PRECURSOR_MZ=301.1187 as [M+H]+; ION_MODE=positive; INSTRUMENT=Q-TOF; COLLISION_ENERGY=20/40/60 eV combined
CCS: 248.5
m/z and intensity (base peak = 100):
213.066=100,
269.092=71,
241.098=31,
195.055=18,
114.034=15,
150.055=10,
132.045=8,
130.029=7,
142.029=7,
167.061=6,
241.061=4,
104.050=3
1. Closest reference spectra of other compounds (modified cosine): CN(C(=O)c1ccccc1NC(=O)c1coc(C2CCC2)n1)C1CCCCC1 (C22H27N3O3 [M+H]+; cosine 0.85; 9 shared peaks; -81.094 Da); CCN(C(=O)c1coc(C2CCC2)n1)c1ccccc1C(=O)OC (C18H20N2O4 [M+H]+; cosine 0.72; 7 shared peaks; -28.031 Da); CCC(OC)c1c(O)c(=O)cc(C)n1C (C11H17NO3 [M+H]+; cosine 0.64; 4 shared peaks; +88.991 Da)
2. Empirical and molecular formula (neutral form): C16H16N2O4
3. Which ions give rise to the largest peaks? 269.092 C15H13N2O3+; 241.098 C14H13N2O2+; 213.066 C12H9N2O2+; 195.055 C12H7N2O+; 150.055 C8H8NO2+
4. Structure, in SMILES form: COC(=O)c1ccccc1NC(=O)c1coc(C2CCC2)n1
